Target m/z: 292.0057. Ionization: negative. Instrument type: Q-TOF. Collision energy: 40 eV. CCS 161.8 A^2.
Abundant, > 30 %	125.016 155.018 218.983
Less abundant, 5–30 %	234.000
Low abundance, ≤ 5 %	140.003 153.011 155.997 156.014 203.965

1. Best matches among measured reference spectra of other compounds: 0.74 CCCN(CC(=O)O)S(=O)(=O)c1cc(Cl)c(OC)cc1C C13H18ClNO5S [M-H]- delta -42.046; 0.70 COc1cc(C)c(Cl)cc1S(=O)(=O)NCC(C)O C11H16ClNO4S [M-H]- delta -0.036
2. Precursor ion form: [M-H]-
3. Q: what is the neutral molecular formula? C10H12ClNO5S
4. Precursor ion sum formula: C10H11ClNO5S-
5. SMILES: COc1cc(C)c(S(=O)(=O)NCC(=O)O)cc1Cl
